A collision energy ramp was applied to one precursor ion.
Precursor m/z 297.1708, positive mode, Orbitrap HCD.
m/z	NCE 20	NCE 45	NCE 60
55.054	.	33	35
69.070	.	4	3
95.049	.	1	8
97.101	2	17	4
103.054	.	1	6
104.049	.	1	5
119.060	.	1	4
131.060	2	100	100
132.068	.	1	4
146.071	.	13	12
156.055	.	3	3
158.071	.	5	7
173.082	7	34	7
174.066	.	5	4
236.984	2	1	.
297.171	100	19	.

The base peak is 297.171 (C17H21N4O+) when the collision energy is low and 131.060 (C8H7N2+) when it is high.
Q: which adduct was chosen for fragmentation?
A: [M+H]+
Q: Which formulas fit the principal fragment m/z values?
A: 173.082 C9H9N4+, 131.060 C8H7N2+, 97.101 C7H13+, 55.054 C4H7+
Q: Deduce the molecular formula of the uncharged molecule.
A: C17H20N4O
Q: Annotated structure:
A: C(c1ccc2cn[nH]c2c1)c1noc(C2CCCC2(C)C)n1
